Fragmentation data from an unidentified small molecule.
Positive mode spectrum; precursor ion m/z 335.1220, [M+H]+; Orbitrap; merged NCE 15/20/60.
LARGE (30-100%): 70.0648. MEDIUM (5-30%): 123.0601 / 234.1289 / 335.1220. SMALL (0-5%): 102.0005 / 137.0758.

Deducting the [M+H]+ adduct from the precursor gives 335.1220 - 1.0073 = 334.1147 Da.
formula_candidates=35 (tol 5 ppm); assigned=C17H19FN2O2S; error=-1.2 ppm; rdbe=9
Interpretation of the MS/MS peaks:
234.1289 C14H17FNO+, loss of C3H3NOS
123.0601 C8H8F+, loss of C9H12N2O2S
102.0005 C3H4NOS+, loss of C14H16FNO
70.0648 C4H8N+, loss of C13H12FNO2S; pyrrolinium (proline/pyrrolidine immonium)
Fragment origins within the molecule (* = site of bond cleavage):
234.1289 *C1CCN(C(=O)CCc2ccc(C)c(F)c2)C1
123.0601 *Cc1ccc(C)c(F)c1
102.0005 *Oc1nccs1
70.0648 *C1CCN(*)C1
On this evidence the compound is 3-(3-fluoro-4-methylphenyl)-1-[3-(1,3-thiazol-2-yloxy)pyrrolidin-1-yl]propan-1-one (C17H19FN2O2S), SMILES Fc1cc(CCC(=O)N2CCC(Oc3nccs3)C2)ccc1C.
